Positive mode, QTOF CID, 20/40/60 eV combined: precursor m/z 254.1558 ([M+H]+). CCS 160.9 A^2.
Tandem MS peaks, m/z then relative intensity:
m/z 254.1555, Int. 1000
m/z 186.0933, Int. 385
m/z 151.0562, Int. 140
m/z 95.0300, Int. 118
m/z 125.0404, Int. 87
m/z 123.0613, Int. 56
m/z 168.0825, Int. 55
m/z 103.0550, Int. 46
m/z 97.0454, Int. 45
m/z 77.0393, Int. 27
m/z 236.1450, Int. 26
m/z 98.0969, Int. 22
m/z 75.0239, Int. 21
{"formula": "C14H20FNO2", "groups": "alcohol, secondary amine, benzene ring, aryl fluoride", "smiles": "c1cc(OCC(O)CNC2CCCC2)ccc1F"}
